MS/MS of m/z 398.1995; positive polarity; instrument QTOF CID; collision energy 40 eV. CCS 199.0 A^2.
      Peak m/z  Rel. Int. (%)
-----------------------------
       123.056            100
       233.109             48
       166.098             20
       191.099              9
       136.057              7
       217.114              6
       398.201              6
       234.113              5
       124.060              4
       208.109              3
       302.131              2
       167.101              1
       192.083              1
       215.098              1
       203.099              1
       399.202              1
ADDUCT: [M+H]+
FORMULA: C21H24FN5O2
FRAGMENTS: 233.109 C13H14FN2O+, 217.114 C13H14FN2+, 208.109 C10H14N3O2+, 191.099 C11H12FN2+
RDBE: 12
GROUPS: amide, benzene ring, morpholine, pyrazole, aryl fluoride
SMILES: Cc1cc(C(=O)N2CCOCC2c2c(C)nn(-c3ccccc3F)c2C)n(C)n1
